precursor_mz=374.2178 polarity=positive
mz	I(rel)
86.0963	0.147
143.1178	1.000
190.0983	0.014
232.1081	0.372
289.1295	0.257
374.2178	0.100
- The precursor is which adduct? [M+H]+
- Formulas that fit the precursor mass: C16H33F2NO4S (+1.8 ppm), C19H27N5O3 (-2.3 ppm), C19H32FNO3S (+4.9 ppm); 24 CHNOPSFCl formulas within 5 ppm
- Composition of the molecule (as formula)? C19H27N5O3
- Report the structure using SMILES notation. Cc1nn(C)c2[nH]c(=O)c(CCC(=O)NCC(=O)N3CCCCC3)c(C)c12
- Instrument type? Orbitrap ID-X
- Which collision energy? NCE 15
